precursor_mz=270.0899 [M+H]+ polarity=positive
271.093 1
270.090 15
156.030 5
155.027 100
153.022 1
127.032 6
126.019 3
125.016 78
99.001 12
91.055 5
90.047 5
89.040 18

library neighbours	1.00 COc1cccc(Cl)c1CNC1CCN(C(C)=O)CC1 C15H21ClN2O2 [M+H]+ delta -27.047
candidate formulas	C13H16ClNO3 (+2.8 ppm), C11H12F5NO (-4.8 ppm), C11H13ClFN5 (-6.4 ppm); 26 CHNOPSFCl formulas within 10 ppm
formula	C13H16ClNO3
smiles	COc1ccc(Cl)cc1CN1CCCC1C(=O)O
instrument	Bruker timsTOF Pro 2
collision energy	stepped 20/40/60 eV
ccs	157.5
